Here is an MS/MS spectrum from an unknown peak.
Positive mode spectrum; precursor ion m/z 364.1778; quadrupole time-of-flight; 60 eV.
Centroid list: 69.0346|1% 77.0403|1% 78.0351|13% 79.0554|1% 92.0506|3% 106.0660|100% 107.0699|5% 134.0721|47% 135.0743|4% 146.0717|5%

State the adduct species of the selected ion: [M+H]+. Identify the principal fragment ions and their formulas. 146.0717 C8H8N3+, 134.0721 C7H8N3+, 106.0660 C7H8N+, 78.0351 C5H4N+. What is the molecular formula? C20H21N5O2. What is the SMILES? O=C(CNC(=O)C1CC1)Nc1nc2ccccc2n1CCc1ccccn1.
